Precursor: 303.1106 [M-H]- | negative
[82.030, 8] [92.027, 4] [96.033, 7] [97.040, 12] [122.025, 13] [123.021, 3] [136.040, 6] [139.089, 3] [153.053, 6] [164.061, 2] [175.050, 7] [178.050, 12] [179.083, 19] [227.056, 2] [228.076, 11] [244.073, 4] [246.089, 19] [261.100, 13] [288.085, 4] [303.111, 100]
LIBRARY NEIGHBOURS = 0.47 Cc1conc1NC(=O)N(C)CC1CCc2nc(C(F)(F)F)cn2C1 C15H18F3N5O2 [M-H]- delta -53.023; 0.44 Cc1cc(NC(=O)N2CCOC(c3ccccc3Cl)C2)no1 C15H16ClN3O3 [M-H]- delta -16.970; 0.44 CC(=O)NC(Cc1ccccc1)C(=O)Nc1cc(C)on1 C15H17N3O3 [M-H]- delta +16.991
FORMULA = C14H16N4O4
SMILES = Cc1cc(NC(=O)N(C)C(C)c2cccc([N+](=O)[O-])c2)no1
INSTRUMENT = Bruker timsTOF Pro 2
COLLISION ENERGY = 20/40/60 eV combined
CCS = 177.1
